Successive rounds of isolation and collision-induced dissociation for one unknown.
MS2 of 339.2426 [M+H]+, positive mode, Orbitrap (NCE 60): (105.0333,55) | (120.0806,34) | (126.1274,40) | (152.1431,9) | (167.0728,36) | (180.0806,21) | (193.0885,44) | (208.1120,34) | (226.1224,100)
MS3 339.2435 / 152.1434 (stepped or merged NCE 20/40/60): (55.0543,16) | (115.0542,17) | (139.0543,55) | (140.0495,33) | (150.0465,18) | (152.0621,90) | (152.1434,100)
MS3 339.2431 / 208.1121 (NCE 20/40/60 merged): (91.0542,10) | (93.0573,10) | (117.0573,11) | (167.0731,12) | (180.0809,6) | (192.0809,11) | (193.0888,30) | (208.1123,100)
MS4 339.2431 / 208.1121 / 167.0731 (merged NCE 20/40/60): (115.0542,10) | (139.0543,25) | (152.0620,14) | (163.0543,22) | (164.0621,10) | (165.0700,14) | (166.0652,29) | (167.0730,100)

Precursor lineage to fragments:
C22H31N2O+, minus C12H13NO gives C10H18N+
C22H31N2O+, minus C7H17NO gives C15H14N+, minus C3H5 gives C12H9N+
{"formula": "C22H30N2O", "name": "Pirmenol", "smiles": "CC1CCCC(C)N1CCCC(O)(c1ccccc1)c1ccccn1"}
